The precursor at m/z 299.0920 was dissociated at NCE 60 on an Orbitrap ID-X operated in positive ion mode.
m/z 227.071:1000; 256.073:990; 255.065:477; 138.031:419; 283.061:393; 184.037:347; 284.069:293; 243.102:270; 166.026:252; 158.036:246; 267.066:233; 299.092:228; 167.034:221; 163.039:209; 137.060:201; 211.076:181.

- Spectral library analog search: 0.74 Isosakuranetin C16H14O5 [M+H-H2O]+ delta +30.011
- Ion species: [M+H]+
- What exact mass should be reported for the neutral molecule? 298.0841
- Predicted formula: C17H14O5
- Assign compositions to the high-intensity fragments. 256.073 C15H12O4+; 255.065 C15H11O4+; 227.071 C14H11O3+
- Total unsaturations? 11
- Class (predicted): Phenylpropanoids and polyketides / Isoflavonoids
- SMILES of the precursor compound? COc1ccc(-c2coc3cc(OC)cc(O)c3c2=O)cc1
- Identified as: 5-Hydroxy-4',7-dimethoxyisoflavone
